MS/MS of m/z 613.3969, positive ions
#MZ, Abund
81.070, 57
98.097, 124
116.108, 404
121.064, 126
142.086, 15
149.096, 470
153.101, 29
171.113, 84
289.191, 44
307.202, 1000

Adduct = [2M+H]+
Formula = C17H26N2O3
Precursor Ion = C34H53N4O6+
Fragments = 307.202 C17H27N2O3+; 149.096 C10H13O+; 116.108 C6H14NO+
Smiles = CCOc1ccc(CNC(=O)NCC2CCCC2O)cc1C
Instrument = Bruker timsTOF Pro 2
Collision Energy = stepped 20/40/60 eV
Ccs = 257.6
